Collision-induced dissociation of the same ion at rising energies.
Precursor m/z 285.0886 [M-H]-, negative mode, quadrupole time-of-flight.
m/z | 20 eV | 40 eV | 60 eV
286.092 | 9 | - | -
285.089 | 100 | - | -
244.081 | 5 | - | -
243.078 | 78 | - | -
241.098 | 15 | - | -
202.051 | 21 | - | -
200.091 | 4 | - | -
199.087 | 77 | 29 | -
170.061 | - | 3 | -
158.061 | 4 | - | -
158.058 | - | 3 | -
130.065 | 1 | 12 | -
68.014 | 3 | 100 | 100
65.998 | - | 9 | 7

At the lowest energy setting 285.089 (C15H13N2O4-) is the base peak; at the highest, 68.014 (C3H2NO-) is.
Assign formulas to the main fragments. 243.078 C13H11N2O3-; 241.098 C14H13N2O2-; 202.051 C11H8NO3-; 199.087 C12H11N2O-; 130.065 C9H8N-; 68.014 C3H2NO-. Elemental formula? C15H14N2O4. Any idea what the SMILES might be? c1cc2c(cc1C(=O)O)CN(C(=O)Cc1ccon1)CC2.
